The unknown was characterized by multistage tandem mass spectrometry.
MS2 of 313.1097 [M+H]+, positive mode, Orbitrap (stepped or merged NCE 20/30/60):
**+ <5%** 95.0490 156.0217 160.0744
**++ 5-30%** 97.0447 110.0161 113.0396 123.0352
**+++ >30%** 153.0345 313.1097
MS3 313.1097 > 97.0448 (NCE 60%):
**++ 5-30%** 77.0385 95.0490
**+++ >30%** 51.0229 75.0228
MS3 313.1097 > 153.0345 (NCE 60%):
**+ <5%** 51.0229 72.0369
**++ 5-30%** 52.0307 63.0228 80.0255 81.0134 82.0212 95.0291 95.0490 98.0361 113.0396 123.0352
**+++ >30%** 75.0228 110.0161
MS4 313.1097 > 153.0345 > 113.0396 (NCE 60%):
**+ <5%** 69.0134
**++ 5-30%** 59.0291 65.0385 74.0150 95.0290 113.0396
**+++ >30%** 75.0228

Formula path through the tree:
C16H14FN4O2+ -(C10H8N4O2)-> C6H6F+
C16H14FN4O2+ -(C8H8N4)-> C8H6FO2+ -(C2O)-> C6H6FO+
{"formula": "C16H13FN4O2", "smiles": "COc1ccc(F)cc1C(=O)Nc1cccc(-c2ncn[nH]2)c1"}
